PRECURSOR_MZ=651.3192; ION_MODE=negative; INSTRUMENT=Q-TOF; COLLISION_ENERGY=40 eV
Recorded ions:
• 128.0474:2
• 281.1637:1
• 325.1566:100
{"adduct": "[2M-H]-", "neutral_mass": "326.1630", "formula": "C19H22N2O3", "precursor_ion": "C38H43N4O6-"}
